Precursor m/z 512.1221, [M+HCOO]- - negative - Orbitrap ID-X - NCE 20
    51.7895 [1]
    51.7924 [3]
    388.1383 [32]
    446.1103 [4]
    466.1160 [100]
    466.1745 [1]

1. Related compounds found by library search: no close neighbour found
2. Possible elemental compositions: C20H20F3N5O3S (0.0 ppm), C15H32ClFN3O4PS2 (-1.2 ppm), C15H15F6N9O2 (-3.0 ppm); 158 CHNOPSFCl formulas within 5 ppm
3. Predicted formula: C20H20F3N5O3S
4. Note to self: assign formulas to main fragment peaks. 466.1160 C20H19F3N5O3S-, 446.1103 C20H18F2N5O3S-
5. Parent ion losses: CH2O2 (formic acid from the adduct) to 466.1160
6. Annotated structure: CN(c1cccc(CNc2nc(Nc3ccc(O)cc3)ncc2C(F)(F)F)c1)S(C)(=O)=O
